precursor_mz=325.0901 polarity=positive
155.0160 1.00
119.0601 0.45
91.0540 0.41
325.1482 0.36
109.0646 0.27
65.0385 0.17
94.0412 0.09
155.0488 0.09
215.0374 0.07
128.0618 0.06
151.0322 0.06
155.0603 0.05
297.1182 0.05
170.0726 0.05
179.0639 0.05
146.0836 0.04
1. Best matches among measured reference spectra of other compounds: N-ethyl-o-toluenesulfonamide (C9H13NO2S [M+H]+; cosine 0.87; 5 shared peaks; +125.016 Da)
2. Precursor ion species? [M+H]+
3. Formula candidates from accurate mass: C19H16O3S (+2.5 ppm), C16H15ClF2N2O (-3.9 ppm), C7H16F4N6S2 (+4.4 ppm); 39 CHNOPSFCl formulas within 5 ppm
4. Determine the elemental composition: C19H16O3S
5. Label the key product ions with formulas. 155.0488 C11H7O+, 155.0160 C7H7O2S+, 91.0540 C7H7+
6. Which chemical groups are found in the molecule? sulfone; ketone; benzene ring
7. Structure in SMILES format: c1cc(S(=O)(=O)CC(=O)c2ccc3ccccc3c2)ccc1C
8. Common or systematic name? 1-(2-Naphthyl)-2-tosylethanone
9. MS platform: Orbitrap ID-X, MSn scans merged into one pseudo-MS2
10. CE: NCE 20/40/45/60 merged
